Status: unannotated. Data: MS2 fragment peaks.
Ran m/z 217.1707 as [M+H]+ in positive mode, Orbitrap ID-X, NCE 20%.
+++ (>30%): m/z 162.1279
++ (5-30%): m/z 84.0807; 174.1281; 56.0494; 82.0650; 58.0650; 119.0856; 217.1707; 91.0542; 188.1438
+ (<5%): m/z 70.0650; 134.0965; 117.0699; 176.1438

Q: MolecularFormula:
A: C14H20N2
Q: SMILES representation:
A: c1ccc(C2CC2NC2CCNCC2)cc1
Q: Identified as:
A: GSK-LSD1
